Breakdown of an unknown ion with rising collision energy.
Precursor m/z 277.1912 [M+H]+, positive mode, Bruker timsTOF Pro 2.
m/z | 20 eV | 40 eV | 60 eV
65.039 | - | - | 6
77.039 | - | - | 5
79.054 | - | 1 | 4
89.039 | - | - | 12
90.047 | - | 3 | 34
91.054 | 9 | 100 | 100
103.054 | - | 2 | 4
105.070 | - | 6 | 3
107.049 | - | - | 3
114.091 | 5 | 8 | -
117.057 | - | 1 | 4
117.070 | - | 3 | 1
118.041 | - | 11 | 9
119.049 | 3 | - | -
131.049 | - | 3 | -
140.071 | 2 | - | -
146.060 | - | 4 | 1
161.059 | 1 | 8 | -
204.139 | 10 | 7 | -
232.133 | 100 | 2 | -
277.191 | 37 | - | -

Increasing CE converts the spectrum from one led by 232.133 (C14H18NO2+) to one led by 91.054 (C7H7+).
Fragments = 232.133 C14H18NO2+, 118.041 C8H6O+, 91.054 C7H7+, 90.047 C7H6+, 89.039 C7H5+
Formula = C16H24N2O2
Smiles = CC1COCCN(C(=O)c2ccc(CN(C)C)cc2)C1
